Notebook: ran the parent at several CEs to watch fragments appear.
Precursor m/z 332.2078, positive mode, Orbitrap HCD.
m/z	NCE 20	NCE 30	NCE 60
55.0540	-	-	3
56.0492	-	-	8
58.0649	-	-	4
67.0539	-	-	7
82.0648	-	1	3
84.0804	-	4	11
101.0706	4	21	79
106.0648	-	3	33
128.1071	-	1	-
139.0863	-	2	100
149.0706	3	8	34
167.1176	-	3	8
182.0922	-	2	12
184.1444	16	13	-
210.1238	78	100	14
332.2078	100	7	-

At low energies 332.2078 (C17H26N5O2+) dominates the spectrum; 139.0863 (C7H11N2O+) does so at high energies.
Q: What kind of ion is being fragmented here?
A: [M+H]+
Q: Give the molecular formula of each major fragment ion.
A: 210.1238 C10H16N3O2+, 184.1444 C9H18N3O+, 182.0922 C8H12N3O2+, 149.0706 C8H9N2O+, 139.0863 C7H11N2O+, 106.0648 C7H8N+, 101.0706 C4H9N2O+, 84.0804 C5H10N+
Q: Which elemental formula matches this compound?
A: C17H25N5O2
Q: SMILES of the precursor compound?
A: Cc1ncccc1CNC(=O)N1CCC(N2CCCNC2=O)CC1
